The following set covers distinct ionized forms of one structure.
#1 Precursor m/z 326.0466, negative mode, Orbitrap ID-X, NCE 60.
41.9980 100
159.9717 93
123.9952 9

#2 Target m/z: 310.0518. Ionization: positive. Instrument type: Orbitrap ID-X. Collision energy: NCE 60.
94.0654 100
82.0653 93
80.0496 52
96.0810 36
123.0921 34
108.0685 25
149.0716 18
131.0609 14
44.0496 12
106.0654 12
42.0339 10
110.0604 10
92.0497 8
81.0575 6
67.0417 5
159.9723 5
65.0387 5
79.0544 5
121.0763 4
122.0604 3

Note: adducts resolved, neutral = 327.0539 from 326.0466 as [M-H]-; 327.0551 from 310.0518 as [M+H-H2O]+.
{"formula": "C14H15Cl2N3O2", "fragments": "from the [M+H-H2O]+ precursor, 123.0921 C7H11N2+, 96.0810 C6H10N+, 94.0654 C6H8N+, 82.0653 C5H8N+, 80.0496 C5H6N+", "smiles": "Cn1cccc1C(O)CNC(=O)Nc1ccc(Cl)c(Cl)c1"}
